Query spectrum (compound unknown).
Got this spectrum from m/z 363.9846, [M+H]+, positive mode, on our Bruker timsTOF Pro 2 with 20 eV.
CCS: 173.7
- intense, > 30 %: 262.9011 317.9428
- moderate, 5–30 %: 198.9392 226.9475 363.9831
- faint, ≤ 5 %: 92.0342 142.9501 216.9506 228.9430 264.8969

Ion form [M+H]+; neutral M computed as 363.9846 - 1.0073 = 362.9773.
Allowing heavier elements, C12H14BrNO5S fits at -0.8 ppm (RDBE 6).
Interpreting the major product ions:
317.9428 C10H9BrNO4S+, loss of ethanol (C2H6O)
262.9011 C7H4BrO4S+, loss of C5H11NO
198.9392 C7H4BrO2+, loss of C5H11NO3S
Portions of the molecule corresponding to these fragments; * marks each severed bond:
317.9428 *C1CN(S(=O)(=O)c2ccc(C(=O)O)c(Br)c2)C1
262.9011 *S(=O)(=O)c1ccc(C(=O)O)c(Br)c1
198.9392 *c1ccc(C(=O)O)c(Br)c1
Hence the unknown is c1(S(=O)(=O)N2CC(OCC)C2)ccc(C(=O)O)c(Br)c1, corresponding to C12H14BrNO5S.
